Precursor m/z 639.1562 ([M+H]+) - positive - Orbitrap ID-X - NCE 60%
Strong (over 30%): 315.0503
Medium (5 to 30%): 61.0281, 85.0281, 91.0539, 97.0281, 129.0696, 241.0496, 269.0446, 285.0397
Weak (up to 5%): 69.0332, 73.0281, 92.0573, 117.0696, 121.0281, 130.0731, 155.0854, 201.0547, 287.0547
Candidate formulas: C28H30O17 (+1.0 ppm), C28H35ClF3O7PS (+1.2 ppm), C19H28F5N8O7PS (+4.7 ppm); 593 CHNOPSFCl formulas within 5 ppm
Give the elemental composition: C28H30O17
RDBE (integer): 14
To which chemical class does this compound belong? Phenylpropanoids and polyketides > Flavonoids > Flavonoid glycosides
Structure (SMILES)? C(O)C1OC(Oc2c(-c3ccc(O)cc3)oc3cc4c(c(O)c3c2=O)OCO4)C(OC2OC(CO)C(O)C(O)C2O)C(O)C1O
